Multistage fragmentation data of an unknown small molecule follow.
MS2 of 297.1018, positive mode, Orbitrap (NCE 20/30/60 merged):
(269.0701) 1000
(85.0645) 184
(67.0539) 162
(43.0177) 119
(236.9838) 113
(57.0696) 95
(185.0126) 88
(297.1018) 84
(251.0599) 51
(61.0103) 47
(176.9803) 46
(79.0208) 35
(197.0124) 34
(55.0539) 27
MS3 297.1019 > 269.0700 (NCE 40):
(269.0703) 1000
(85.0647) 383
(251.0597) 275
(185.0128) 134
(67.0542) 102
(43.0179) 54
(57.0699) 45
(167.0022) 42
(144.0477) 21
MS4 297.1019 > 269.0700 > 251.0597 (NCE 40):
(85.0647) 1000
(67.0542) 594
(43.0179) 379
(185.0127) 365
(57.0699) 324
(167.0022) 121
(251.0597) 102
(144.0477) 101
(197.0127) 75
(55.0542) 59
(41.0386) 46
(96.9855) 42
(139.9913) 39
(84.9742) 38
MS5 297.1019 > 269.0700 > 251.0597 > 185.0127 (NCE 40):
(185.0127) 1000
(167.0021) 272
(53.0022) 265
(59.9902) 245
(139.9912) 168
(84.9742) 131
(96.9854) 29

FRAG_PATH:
C12H17N4O3S+ -(C2H4)-> C10H13N4O3S+ -(H2O)-> C10H11N4O2S+ -(C5H6)-> C5H5N4O2S+
{"adduct": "[M+H]+", "formula": "C12H16N4O3S", "smiles": "CCOC(=O)c1ncn2nc(NCC3CCCO3)sc12"}
